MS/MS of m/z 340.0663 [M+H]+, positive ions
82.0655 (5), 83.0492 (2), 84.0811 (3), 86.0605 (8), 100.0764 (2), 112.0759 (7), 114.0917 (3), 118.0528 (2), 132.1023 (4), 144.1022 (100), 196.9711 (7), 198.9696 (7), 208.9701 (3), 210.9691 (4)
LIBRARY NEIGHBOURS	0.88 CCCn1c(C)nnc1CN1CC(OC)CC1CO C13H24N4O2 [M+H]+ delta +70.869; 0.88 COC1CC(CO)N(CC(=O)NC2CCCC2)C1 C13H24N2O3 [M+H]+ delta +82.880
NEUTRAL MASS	339.0582
FORMULA	C14H18BrN3O2
SMILES	COC1CC(CO)N(Cc2nc3cc(Br)ccc3[nH]2)C1
INSTRUMENT	Bruker timsTOF Pro 2
COLLISION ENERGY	40 eV
CCS	170.7
